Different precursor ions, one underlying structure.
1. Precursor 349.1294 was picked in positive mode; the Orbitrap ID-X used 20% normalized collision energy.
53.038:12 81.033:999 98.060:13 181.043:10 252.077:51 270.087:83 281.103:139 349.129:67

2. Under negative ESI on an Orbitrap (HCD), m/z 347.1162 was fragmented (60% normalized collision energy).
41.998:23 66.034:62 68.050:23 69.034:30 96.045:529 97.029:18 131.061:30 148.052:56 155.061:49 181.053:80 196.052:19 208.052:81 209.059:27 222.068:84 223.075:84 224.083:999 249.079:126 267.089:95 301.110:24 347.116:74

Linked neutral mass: 348.1221 from 349.1294 as [M+H]+, 348.1235 from 347.1162 as [M-H]-
{"formula": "C19H16N4O3", "fragments": "from the [M-H]- precursor, 267.089 C14H11N4O2-; 249.079 C14H9N4O-; 224.083 C13H10N3O-; 222.068 C13H8N3O-; 96.045 C5H6NO-", "smiles": "Cc1nn(-c2ccccc2)c2[nH]cc(C(=O)NCc3ccco3)c(=O)c12"}
